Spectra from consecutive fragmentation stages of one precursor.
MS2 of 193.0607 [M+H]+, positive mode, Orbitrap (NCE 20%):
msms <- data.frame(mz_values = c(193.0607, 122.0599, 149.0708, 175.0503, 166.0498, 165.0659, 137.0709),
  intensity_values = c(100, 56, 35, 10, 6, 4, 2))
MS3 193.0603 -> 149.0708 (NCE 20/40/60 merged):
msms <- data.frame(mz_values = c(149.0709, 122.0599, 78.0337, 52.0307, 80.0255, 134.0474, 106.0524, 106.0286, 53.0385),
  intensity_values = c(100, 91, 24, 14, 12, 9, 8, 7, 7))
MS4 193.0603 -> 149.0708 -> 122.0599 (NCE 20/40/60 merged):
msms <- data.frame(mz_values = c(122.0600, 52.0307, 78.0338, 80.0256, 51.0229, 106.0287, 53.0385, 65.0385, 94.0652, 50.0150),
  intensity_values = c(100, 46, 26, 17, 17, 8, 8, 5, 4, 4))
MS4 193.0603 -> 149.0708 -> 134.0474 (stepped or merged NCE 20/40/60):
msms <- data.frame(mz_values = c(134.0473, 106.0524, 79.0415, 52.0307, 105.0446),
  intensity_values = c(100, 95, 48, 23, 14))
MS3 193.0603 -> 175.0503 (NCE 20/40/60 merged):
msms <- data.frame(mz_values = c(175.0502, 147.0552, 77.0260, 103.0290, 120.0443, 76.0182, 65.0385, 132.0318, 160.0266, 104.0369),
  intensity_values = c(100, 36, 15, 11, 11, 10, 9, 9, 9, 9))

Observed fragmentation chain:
C9H9N2O3+ -(CO2)-> C8H9N2O+ -(CHN)-> C7H8NO+
C9H9N2O3+ -(CO2)-> C8H9N2O+ -(CH3)-> C7H6N2O+
C9H9N2O3+ -(H2O)-> C9H7N2O2+
1. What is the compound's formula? C9H8N2O3
2. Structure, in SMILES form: COc1ccc2c(C(=O)O)cnn2c1
